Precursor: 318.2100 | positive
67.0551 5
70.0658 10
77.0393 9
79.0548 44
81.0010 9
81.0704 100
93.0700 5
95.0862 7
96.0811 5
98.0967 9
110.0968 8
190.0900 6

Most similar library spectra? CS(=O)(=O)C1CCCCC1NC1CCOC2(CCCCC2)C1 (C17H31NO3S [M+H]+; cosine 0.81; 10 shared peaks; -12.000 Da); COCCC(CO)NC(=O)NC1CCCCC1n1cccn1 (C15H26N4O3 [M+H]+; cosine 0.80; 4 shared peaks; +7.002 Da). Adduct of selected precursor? [M+H]+. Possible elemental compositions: C16H31NO3S (+0.8 ppm), C17H24FN5 (+3.6 ppm), C14H28FN5S (-7.0 ppm), C12H27N7OS (+9.3 ppm); 8 CHNOPSFCl formulas within 10 ppm. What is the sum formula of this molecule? C16H31NO3S. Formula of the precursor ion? C16H32NO3S+. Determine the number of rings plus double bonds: 2. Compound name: 2-methanesulfonyl-N-{[2-(propan-2-yl)oxan-3-yl]methyl}cyclohexan-1-amine. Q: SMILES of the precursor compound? CC(C)C1OCCCC1CNC1CCCCC1S(C)(=O)=O. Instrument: Bruker timsTOF Pro 2. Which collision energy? 60 eV. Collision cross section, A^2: 172.5.
